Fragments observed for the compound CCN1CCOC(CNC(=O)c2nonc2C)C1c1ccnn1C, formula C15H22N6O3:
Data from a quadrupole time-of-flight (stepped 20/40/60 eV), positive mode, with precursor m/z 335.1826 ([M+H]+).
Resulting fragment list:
72.081; 0.426 C4H10N+
83.061; 0.218 C4H7N2+
100.076; 0.348 C5H10NO+
125.072; 0.441 C6H9N2O+
126.092; 1.000 C7H12NO+
180.077; 0.221 C8H10N3O2+
207.088; 0.481 C9H11N4O2+
208.145; 0.228 C11H18N3O+
239.114; 0.264 C10H15N4O3+
264.110; 0.831 C11H14N5O3+
278.161; 0.200
335.183; 0.753 C15H23N6O3+
